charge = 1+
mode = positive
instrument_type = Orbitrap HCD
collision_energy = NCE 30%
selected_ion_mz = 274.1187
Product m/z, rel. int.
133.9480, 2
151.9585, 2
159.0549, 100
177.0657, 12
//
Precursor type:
[M+H]+
Molecular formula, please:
C14H15N3O3
Candidate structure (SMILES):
n1(C)nc(C(=O)N2CCC(C(=O)O)C2)c2ccccc21
